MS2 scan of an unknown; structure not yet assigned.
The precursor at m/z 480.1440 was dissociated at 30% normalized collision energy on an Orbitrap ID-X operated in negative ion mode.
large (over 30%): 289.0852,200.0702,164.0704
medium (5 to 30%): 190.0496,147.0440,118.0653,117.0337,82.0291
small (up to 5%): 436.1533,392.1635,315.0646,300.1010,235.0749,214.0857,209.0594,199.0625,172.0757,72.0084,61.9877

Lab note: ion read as [M-H]-, so M = 480.1440 + 1.0073 = 481.1513 Da.
Got 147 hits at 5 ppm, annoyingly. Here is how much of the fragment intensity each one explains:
C23H24N5O5P -0.5 ppm, 98%
C22H20FN7O5 +0.6 ppm, 98%
C24H24ClN5O4 -0.8 ppm, 98%
C29H23NO6 -2.6 ppm, 100%
Top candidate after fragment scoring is C29H23NO6 at -2.6 ppm with RDBE 19.
Fragment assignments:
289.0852 C19H13O3-, loss of C10H9NO3
164.0704 C9H10NO2-, loss of C20H12O4
147.0440 C9H7O2-, loss of C20H15NO4
118.0653 C8H8N-, loss of C21H14O6
82.0291 C4H4NO-, loss of C25H18O5
Product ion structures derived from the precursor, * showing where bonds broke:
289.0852 *Cc1c(C)c2cc3c(-c4ccccc4)coc3cc2oc1=O
164.0704 *NC(Cc1ccccc1)C(=O)O
147.0440 *C(Cc1ccccc1)C(=O)O
118.0653 *NC(*)Cc1ccccc1
So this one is EiM07-29223, C29H23NO6, with SMILES Cc1c(CC(=O)NC(Cc2ccccc2)C(=O)O)c(=O)oc2cc3occ(-c4ccccc4)c3cc12.
Exact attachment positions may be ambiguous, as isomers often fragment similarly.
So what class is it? Organic acids and derivatives > Carboxylic acids and derivatives
